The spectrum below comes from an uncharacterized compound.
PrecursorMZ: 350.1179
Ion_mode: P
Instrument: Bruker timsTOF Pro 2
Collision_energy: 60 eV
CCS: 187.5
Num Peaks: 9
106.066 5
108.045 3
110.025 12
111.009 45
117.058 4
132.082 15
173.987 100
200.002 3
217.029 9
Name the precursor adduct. [M+H]+. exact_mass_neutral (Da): 349.1096. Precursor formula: C16H20N3O4S+. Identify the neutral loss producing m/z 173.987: C11H16N2. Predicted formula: C16H19N3O4S. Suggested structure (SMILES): S(N)(=O)(=O)c1ccc(C(=O)NCCN2CCCc3ccccc32)o1.
